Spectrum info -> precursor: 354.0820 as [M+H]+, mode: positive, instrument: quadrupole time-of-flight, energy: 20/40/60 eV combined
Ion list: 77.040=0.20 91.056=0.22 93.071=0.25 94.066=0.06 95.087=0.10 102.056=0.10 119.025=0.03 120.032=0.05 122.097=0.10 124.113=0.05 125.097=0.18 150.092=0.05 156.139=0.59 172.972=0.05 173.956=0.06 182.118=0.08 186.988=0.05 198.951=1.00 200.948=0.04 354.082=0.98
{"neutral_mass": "353.0739", "precursor_ion": "C15H21BrN3O2+", "fragments": "198.951 C6H4BrN2O+, 156.139 C9H18NO+, 93.071 C7H9+, 91.056 C7H7+, 77.040 C6H5+", "formula": "C15H20BrN3O2", "rdbe": "7", "groups": "methoxy, urea, pyridine, aryl bromide", "name": "1-(3-bromopyridin-4-yl)-3-{3-methoxyspiro[3.3]heptan-1-yl}-3-methylurea", "smiles": "COC1CC(N(C)C(=O)Nc2ccncc2Br)C12CCC2"}
